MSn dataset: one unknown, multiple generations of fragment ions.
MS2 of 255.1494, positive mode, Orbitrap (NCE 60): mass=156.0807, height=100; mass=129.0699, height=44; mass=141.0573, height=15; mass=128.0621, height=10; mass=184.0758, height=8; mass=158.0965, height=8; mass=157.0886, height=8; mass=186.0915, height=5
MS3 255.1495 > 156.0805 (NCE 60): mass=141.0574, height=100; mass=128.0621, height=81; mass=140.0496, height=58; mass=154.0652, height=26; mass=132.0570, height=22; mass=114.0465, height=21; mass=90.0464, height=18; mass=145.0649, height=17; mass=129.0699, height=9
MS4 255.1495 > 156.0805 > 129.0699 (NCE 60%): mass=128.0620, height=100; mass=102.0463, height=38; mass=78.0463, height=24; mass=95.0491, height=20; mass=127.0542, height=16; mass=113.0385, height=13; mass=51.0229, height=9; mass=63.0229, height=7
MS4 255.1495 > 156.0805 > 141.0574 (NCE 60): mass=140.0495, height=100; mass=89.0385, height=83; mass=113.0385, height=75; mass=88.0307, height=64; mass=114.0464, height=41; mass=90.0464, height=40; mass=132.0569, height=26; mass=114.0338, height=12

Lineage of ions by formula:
C16H19N2O+ -(C5H9NO)-> C11H10N+ -(CHN)-> C10H9+
C16H19N2O+ -(C5H9NO)-> C11H10N+ -(CH3)-> C10H7N+
Precursor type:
[M+H]+
Anyone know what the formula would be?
C16H18N2O
Annotated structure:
Cc1ccc2nc(C)c(C(=O)NCC3CC3)cc2c1
